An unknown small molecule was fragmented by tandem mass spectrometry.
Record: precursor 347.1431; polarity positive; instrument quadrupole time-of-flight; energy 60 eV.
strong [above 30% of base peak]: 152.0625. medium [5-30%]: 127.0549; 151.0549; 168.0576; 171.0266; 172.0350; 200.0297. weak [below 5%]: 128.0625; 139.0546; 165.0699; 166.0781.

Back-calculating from [M+H]+, 347.1431 - 1.0073 yields a neutral mass of 346.1358 Da.
At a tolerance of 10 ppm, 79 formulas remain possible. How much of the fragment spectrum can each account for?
C18H20ClFN4 -0.7 ppm, 96%
C16H16F2N6O +1.3 ppm, 97%
C18H22N2O3S +2.1 ppm, 100%
C23H19FO2 -3.1 ppm, 97%
C14H21F2N4O2P -3.5 ppm, 92%
The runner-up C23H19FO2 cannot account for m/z 172.0350, which C18H22N2O3S explains as C11H8S+.
The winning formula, C18H22N2O3S, shows a +2.1 ppm deviation and RDBE 9.
Going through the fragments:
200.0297 C12H8OS+, loss of C6H15N2O2
172.0350 C11H8S+, loss of C7H15N2O3
171.0266 C11H7S+, loss of C7H16N2O3
152.0625 C12H8+, loss of C6H15N2O3S
151.0549 C12H7+, loss of C6H16N2O3S
Substructure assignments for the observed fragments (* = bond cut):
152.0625 *c1ccccc1-c1ccccc1
151.0549 *c1ccccc1-c1ccccc1
Note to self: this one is CCNC(=O)CN(CC)S(=O)(=O)c1ccccc1-c1ccccc1, C18H22N2O3S.
